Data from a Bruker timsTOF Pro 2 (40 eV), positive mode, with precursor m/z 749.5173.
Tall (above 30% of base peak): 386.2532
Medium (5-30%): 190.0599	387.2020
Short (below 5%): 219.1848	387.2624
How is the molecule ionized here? [2M+Na]+. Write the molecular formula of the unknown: C19H33N5O2. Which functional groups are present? methoxy, tertiary amine, urea, piperidine, pyrazole. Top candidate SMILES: N(C(=O)N1CCCC(CN2CCC(C)CC2)C1)c1cnn(CCOC)c1. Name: N-[1-(2-methoxyethyl)-1H-pyrazol-4-yl]-3-[(4-methylpiperidin-1-yl)methyl]piperidine-1-carboxamide.
